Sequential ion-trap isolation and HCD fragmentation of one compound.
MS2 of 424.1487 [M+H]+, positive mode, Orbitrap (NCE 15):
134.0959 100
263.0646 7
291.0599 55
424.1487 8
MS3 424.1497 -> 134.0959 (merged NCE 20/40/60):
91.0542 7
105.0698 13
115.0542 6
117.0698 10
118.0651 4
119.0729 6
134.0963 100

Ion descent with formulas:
C23H23FN3O2S+ -(C14H11FN2O2S)-> C9H12N+
Formula: C23H22FN3O2S
Smiles: c1(SCc2ccccc2F)nc(=O)c(CC(=O)N2CCc3ccccc3C2)c(C)[nH]1
